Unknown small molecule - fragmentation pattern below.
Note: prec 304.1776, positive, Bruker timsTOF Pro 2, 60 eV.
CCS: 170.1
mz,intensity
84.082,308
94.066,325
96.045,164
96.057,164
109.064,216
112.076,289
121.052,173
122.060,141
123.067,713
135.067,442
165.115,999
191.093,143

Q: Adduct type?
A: [M+H]+
Q: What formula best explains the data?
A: C15H21N5O2
Q: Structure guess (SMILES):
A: CN1CCC(C(=O)Nc2cncnc2N2CCCC2)CC1=O
